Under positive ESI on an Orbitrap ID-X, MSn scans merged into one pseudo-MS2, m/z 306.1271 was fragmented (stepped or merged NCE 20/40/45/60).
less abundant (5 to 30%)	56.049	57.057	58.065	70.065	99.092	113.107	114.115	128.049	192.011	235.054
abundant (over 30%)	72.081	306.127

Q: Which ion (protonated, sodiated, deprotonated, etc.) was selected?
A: [M+H]+
Q: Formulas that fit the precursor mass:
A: C15H19N3O2S (+0.1 ppm), C10H22F2NO5P (-1.8 ppm), C10H14F3N7O (-4.5 ppm); 20 CHNOPSFCl formulas within 5 ppm
Q: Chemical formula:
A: C15H19N3O2S
Q: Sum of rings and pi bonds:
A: 8
Q: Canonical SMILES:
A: N1(CC)CCN(S(=O)(=O)c2cccc3cccnc23)CC1
